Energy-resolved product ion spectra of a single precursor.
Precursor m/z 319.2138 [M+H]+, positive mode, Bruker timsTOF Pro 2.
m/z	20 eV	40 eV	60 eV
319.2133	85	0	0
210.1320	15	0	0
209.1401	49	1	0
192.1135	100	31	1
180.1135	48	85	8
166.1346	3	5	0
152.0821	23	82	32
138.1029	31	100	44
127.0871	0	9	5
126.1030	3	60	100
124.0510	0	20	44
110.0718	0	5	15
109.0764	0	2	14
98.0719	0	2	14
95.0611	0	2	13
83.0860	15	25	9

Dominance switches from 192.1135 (C10H14N3O+) to 126.1030 (C6H12N3+) across the collision energy range.
fragments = 209.1401 C10H17N4O+, 192.1135 C10H14N3O+, 180.1135 C9H14N3O+, 152.0821 C7H10N3O+, 138.1029 C7H12N3+, 126.1030 C6H12N3+, 124.0510 C5H6N3O+, 110.0718 C5H8N3+
formula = C17H26N4O2
smiles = CCc1cc(NC(=O)C2CN(C(=O)C3CCCCC3)C2)n(C)n1
